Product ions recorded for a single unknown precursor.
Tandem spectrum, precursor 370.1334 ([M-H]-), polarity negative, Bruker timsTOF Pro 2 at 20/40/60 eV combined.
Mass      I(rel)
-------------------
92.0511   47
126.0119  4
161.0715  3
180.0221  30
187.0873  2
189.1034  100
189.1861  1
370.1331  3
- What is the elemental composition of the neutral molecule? C20H22ClN3O2
- Substructure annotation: amide, tertiary amine, benzene ring, pyrrolidine, aryl chloride
- Deduced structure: O=C(CCN1CCCC1C(=O)Nc1ccccc1)Nc1cccc(Cl)c1
